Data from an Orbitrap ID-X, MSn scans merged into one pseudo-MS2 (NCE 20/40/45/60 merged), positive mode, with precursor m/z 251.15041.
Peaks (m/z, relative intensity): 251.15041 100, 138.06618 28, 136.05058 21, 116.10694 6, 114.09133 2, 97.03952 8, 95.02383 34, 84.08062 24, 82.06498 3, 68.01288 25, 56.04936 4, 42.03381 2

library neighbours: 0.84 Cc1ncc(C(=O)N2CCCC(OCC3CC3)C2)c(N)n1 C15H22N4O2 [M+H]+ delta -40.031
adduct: [M+H]+
candidate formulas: C12H18N4O2 (+0.6 ppm), C12H26OS2 (+2.5 ppm), C9H19FN4O3 (-3.9 ppm), C7H19ClN8 (+4.1 ppm)
formula: C12H18N4O2
precursor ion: C12H19N4O2+
fragments: 138.06618 C6H8N3O+, 84.08062 C5H10N+, 68.01288 C3H2NO+
diagnostic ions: 84.08062 = tetrahydropyridinium (piperidine type)
smiles: COC1CCCN(C(=O)c2cnc(C)nc2N)C1
